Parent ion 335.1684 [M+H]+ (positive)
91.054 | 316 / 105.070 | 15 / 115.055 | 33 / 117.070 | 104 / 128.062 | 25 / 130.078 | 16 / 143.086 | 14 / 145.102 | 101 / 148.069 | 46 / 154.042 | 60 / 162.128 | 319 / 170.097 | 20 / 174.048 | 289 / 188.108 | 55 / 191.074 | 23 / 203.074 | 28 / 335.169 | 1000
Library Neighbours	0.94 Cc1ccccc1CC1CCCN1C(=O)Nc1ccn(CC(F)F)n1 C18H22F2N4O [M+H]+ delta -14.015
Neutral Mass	334.1605
Candidate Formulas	C17H20F2N4O (+1.8 ppm), C13H25F3O6 (+2.4 ppm), C18H29Cl2F (-5.7 ppm); 39 CHNOPSFCl formulas within 10 ppm
Formula	C17H20F2N4O
Smiles	O=C(Nc1ccn(CC(F)F)n1)N1CCCC1Cc1ccccc1
Instrument	Bruker timsTOF Pro 2
Collision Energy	stepped 20/40/60 eV
Ccs	172.3
